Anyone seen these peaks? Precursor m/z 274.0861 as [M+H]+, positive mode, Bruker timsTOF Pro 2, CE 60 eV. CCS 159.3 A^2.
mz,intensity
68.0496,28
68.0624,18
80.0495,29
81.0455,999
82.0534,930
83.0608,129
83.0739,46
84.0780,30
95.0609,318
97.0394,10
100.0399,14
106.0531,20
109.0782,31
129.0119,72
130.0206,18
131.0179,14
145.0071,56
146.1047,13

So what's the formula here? C10H15N3O4S. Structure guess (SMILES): CCN(C1(C(=O)O)CC1)S(=O)(=O)c1cnn(C)c1.
